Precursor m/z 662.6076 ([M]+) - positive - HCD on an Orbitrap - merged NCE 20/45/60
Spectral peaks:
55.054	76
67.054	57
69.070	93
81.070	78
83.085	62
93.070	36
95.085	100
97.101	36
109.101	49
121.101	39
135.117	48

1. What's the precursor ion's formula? C42H80NO4+
2. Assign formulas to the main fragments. 135.117 C10H15+, 109.101 C8H13+, 95.085 C7H11+, 83.085 C6H11+, 81.070 C6H9+, 69.070 C5H9+, 67.054 C5H7+, 55.054 C4H7+
3. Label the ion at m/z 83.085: C6H11+
4. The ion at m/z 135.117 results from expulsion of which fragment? C32H65NO4
5. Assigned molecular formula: C42H80NO4+
6. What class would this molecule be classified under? Fatty acid esters
7. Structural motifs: ester; quaternary ammonium; long alkyl chain
8. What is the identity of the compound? 2,3-di(octadec-9-enoyloxy)propyl-trimethylazanium
9. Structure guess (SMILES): CCCCCCCCC=CCCCCCCCC(=O)OCC(C[N+](C)(C)C)OC(=O)CCCCCCCC=CCCCCCCCC
